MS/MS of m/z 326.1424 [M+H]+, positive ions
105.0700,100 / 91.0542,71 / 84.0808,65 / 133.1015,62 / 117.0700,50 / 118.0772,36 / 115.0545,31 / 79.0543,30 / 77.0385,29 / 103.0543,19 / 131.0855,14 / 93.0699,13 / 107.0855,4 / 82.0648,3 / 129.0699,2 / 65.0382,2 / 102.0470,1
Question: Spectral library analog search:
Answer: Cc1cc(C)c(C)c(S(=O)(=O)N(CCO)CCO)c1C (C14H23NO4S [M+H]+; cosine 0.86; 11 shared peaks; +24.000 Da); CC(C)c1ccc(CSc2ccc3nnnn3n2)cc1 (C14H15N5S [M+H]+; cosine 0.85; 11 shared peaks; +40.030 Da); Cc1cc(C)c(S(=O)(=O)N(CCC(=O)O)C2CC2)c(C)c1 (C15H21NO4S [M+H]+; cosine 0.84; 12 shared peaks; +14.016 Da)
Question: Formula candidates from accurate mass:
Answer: C16H23NO4S (+1.1 ppm), C9H20F5N5S (-2.6 ppm), C9H18ClF2N9 (+2.9 ppm), C9H20FN7O3S (+5.8 ppm); 37 CHNOPSFCl formulas within 10 ppm
Question: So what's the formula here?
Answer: C16H23NO4S
Question: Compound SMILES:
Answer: Cc1cc(C)c(C)c(S(=O)(=O)N2CCCCC2C(=O)O)c1C
Question: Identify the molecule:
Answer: 1-(2,3,5,6-tetramethylbenzenesulfonyl)piperidine-2-carboxylic acid
Question: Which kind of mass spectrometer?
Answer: Bruker timsTOF Pro 2
Question: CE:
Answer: 60 eV
Question: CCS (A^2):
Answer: 167.4
